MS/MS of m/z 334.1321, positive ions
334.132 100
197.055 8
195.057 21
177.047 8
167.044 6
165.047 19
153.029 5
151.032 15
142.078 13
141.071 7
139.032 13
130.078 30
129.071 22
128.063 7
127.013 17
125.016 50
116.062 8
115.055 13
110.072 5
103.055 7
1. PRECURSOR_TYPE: [M+H]+
2. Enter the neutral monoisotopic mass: 333.1244
3. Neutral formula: C17H20ClN3O2
4. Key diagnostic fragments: 125.016 = chlorobenzyl
5. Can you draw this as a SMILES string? CCn1cc(NC(=O)C2(c3ccccc3Cl)CCOCC2)cn1
6. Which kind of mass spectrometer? Bruker timsTOF Pro 2
7. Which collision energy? stepped 20/40/60 eV
8. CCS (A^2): 182.5
